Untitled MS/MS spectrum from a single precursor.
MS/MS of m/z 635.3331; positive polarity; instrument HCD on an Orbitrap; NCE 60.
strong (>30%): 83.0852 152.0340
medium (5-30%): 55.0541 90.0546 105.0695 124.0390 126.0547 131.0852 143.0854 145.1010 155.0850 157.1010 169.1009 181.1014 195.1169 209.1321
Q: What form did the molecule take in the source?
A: [M+H-H2O]+
Q: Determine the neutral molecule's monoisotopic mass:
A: 652.3360
Q: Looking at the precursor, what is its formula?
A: C36H47N2O8+
Q: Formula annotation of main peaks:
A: 126.0547 C6H8NO2+; 124.0390 C6H6NO2+; 90.0546 C3H8NO2+; 83.0852 C6H11+; 55.0541 C4H7+
Q: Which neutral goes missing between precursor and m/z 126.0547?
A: C30H39NO6
Q: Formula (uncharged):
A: C36H48N2O9
Q: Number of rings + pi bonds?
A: 14
Q: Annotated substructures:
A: ester, amide, lactam, ketone, alcohol, methoxy
Q: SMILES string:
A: COC1C=CC=CC=CCC(OC(=O)C(C)NC(=O)C2CCCCC2)C(C)C(O)C(C)=CCCC2=C(O)C(=O)C=C(NC(=O)C1)C2=O
Q: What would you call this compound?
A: Hydroxymycotrienin A
